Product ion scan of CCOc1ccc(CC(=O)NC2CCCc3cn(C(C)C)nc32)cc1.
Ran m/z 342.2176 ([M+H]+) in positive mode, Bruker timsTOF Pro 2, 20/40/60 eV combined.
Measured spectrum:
**30-100%** 121.077 163.124
**5-30%** 94.066 342.219
